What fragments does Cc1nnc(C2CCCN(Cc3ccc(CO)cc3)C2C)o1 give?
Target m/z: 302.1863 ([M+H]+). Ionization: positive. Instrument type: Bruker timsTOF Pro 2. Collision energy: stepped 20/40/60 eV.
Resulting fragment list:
30-100% | 77.039 [C6H5+] 91.055 [C7H7+] 93.070 [C7H9+] 121.066 [C8H9O+] 139.087 [C7H11N2O+] 302.187 [C17H24N3O2+]
5-30% | 182.130 [C9H16N3O+] 284.176 [C17H22N3O+]
Ion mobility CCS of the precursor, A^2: 177.6
